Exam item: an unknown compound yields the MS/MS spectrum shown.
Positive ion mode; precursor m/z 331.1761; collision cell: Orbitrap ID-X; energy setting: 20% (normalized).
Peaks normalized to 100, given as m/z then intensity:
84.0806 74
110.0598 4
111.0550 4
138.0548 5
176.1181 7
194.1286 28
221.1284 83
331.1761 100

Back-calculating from [M+H]+, 331.1761 - 1.0073 yields a neutral mass of 330.1688 Da.
The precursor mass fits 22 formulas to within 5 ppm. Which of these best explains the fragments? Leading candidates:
C17H22N4O3 -1.1 ppm, 100%
C12H23ClN8O +1.5 ppm, 100%
C11H23N8O2P +2.0 ppm, 100%
C10H19FN10O2 +3.6 ppm, 100%
Rather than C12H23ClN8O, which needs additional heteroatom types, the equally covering C17H22N4O3 is selected (-1.1 ppm, RDBE 9).
Proposed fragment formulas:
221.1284 C12H17N2O2+, loss of C5H6N2O
194.1286 C10H16N3O+, loss of C7H7NO2
176.1181 C10H14N3+, loss of C7H9NO3
138.0548 C7H8NO2+, loss of C10H15N3O
111.0550 C5H7N2O+, loss of C12H16N2O2
110.0598 C6H8NO+, loss of C11H15N3O2
84.0806 C5H10N+, loss of C12H13N3O3
Fragment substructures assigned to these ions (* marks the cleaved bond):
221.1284 *CC1CCN(C(=O)Cc2c(C)noc2C)C1
194.1286 *N1CCC(COc2ccc(C)nn2)C1
138.0548 *C(=O)Cc1c(C)noc1C
111.0550 *Oc1ccc(C)nn1
So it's C1CN(C(=O)Cc2c(C)noc2C)CC1COc1ccc(C)nn1, which fits C17H22N4O3.
